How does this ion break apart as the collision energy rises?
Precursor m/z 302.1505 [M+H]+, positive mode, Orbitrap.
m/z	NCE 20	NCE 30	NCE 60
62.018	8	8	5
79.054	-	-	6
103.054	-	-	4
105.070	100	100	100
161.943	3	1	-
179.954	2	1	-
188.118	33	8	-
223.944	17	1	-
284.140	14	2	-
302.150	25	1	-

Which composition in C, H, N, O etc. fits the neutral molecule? C16H19N3O3. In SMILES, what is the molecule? Cc1ccccc1Cn1ccc(NC(=O)CCCC(=O)O)n1.
